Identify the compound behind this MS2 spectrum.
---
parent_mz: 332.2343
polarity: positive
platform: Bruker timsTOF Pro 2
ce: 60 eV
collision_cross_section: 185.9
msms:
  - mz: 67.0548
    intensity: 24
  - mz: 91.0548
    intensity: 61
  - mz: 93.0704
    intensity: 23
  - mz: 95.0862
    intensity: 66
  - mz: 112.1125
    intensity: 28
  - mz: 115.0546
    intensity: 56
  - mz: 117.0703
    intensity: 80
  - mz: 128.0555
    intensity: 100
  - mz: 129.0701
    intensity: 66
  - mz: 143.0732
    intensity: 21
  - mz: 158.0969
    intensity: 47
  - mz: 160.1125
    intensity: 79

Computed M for [M+H]+: 332.2343 - 1.0073 = 331.2270
Taking C19H29N3O2 from the 13 candidates at 10 ppm (+3.2 ppm error, RDBE 7).
Breaking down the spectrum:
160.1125 C11H14N+, loss of C8H16N2O2
158.0969 C11H12N+, loss of C8H18N2O2
129.0701 C10H9+, loss of C9H21N3O2
117.0703 C9H9+, loss of C10H21N3O2
115.0546 C9H7+, loss of C10H23N3O2
112.1125 C7H14N+, loss of C12H16N2O2
95.0862 C7H11+, loss of C12H19N3O2
91.0548 C7H7+, loss of C12H23N3O2; benzyl/tropylium
67.0548 C5H7+, loss of C14H23N3O2
Likely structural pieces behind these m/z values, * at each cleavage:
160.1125 *C1CCN(C)C1c1ccccc1
158.0969 *C1CCN(C)C1c1ccccc1
112.1125 *CC1CC(C)CN(*)C1
91.0548 *C(*)c1ccccc1
Pretty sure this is CC1CC(CO)CN(C(=O)NC2CCN(C)C2c2ccccc2)C1 - formula checks out as C19H29N3O2.
